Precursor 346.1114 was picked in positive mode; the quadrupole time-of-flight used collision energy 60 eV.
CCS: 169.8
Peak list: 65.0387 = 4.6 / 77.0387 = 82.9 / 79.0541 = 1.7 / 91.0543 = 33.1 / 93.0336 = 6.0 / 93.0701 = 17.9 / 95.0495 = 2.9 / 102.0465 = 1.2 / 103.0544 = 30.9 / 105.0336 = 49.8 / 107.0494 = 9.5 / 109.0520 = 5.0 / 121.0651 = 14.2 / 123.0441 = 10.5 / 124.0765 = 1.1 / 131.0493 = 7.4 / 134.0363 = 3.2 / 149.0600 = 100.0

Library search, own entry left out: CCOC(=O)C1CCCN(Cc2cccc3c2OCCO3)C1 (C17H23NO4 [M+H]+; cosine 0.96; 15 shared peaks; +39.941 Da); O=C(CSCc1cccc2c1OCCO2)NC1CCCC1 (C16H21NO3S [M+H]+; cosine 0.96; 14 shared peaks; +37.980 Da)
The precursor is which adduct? [M+H]+
Neutral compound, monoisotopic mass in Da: 345.1035
Best-fit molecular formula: C18H19NO4S
Can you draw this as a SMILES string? COc1ccccc1NC(=O)CSCc1cccc2c1OCCO2
